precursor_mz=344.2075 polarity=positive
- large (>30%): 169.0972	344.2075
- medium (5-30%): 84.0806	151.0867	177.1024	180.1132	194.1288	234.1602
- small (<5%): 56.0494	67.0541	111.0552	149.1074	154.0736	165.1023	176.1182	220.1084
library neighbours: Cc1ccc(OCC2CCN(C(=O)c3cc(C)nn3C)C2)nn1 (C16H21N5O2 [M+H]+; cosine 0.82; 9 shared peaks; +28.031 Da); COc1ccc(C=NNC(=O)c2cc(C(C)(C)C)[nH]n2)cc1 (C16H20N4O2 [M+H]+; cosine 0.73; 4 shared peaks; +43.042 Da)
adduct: [M+H]+
neutral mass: 343.2008
formula: C18H25N5O2
fragments: 234.1602 C13H20N3O+, 194.1288 C10H16N3O+, 180.1132 C9H14N3O+, 151.0867 C8H11N2O+, 84.0806 C5H10N+
rdbe: 9
smiles: Cc1ccc(OCC2CCN(C(=O)c3cc(C(C)(C)C)[nH]n3)C2)nn1
instrument: Orbitrap ID-X
collision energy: merged NCE 20/30/60
